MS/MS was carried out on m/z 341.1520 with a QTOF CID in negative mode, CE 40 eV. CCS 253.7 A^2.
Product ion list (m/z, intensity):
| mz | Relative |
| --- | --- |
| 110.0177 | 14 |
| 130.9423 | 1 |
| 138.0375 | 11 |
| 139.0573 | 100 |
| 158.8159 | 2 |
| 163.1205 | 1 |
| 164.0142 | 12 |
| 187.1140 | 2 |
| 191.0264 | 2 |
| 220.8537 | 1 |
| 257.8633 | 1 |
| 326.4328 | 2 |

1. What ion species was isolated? [M+HCOO]-
2. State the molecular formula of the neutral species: C15H21FN2O3
3. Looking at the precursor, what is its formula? C16H22FN2O5-
4. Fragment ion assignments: 139.0573 C8H8FO-; 138.0375 C7H5FNO-; 110.0177 C6H3FO-
5. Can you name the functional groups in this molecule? urea, benzene ring, aryl fluoride
6. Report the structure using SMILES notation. C(NC(=O)NCc1ccc(OCC)c(F)c1)C1CCOC1
